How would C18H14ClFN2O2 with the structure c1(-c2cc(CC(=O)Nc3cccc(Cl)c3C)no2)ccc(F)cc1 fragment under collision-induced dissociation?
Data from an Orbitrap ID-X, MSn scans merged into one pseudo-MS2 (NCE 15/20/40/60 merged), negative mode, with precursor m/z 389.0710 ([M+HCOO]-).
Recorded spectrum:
m/z | Abund | assignment
176.052 | 100 | C10H7FNO-
343.065 | 60 | C18H13ClFN2O2-
121.045 | 9 | 
175.043 | 8 | 
148.056 | 5 | C9H7FN-
146.041 | 3 | C9H5FN-
